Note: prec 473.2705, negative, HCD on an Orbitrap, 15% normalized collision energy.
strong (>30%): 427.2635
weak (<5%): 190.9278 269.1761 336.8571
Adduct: [M+HCOO]-
Candidate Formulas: C23H36N6S (+0.2 ppm), C15H40N8O2S2 (+1.7 ppm), C14H36N8O7 (+3.7 ppm); 31 CHNOPSFCl formulas within 5 ppm
Formula: C23H36N6S
Class: Diazinanes / Piperazines
Groups: tertiary amine, aniline nitrogen, benzene ring, pyridine, piperazine
Smiles: CCN(CC)CCNC(=S)Nc1ccc2nc(N3CCN(CC)CC3)cc(C)c2c1
Name: D-I03
